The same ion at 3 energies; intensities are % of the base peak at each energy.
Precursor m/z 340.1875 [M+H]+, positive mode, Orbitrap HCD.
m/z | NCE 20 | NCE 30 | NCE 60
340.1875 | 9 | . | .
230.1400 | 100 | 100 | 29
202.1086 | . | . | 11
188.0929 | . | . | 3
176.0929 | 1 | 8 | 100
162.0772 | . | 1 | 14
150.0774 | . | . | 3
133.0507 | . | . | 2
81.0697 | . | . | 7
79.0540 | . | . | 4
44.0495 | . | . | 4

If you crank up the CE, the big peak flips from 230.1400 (C12H16N5+) to 176.0929 (C8H10N5+).
{"fragments": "230.1400 C12H16N5+; 202.1086 C10H12N5+; 176.0929 C8H10N5+; 162.0772 C7H8N5+", "formula": "C17H21N7O", "smiles": "Cc1cnc(OCC2CCCN(c3ncnc4c3cnn4C)C2)nc1"}
